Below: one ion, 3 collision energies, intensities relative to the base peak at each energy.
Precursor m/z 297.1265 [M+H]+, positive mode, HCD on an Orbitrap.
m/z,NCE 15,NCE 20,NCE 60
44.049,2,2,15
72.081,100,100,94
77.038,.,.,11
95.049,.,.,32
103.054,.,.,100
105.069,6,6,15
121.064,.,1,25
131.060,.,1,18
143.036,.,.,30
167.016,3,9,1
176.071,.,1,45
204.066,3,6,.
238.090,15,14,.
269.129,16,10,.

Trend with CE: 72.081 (C4H10N+) dominant early, 103.054 (C8H7+) dominant late.
- Which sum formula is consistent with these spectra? C14H20N2O3S
- Putative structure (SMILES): C=Cc1ccc(S(=O)(=O)N(CCC)CC(=O)NC)cc1
